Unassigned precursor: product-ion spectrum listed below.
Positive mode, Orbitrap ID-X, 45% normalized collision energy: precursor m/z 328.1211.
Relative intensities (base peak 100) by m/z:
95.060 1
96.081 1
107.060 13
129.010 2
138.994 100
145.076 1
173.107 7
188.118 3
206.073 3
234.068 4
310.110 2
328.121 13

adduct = [M+H]+
formula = C18H18ClN3O
smiles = O=C(c1cccc(Cl)c1)N1CCC2CN(c3ccccn3)CC21
